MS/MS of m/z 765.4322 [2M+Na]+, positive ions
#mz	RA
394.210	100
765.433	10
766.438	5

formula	C21H29N3O3
precursor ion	C42H58N6NaO6+
fragments	394.210 C21H29N3NaO3+
instrument	Bruker timsTOF Pro 2
collision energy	20 eV
ccs	267.4
